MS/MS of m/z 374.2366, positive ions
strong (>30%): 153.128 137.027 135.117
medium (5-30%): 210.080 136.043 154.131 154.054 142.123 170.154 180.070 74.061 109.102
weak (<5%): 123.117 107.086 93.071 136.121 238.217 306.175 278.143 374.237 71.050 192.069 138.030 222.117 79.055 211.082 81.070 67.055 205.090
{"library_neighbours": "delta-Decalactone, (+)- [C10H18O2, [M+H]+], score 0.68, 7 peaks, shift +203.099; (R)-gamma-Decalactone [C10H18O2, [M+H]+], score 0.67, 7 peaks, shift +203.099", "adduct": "[M+H]+", "neutral_mass": "373.2287", "candidate_formulas": "C19H35NO4S (+1.7 ppm), C23H27N5 (+7.2 ppm), C15H31N7O2S (+8.9 ppm); 30 CHNOPSFCl formulas within 10 ppm", "formula": "C19H35NO4S", "fragments": "153.128 C10H17O+, 137.027 C4H9O3S+, 135.117 C10H15+", "smiles": "CC(COC1CCCC1)CS(=O)(=O)NC1CCOC2(CCCCC2)C1", "instrument": "Bruker timsTOF Pro 2", "collision_energy": "20 eV", "ccs": "195.9"}
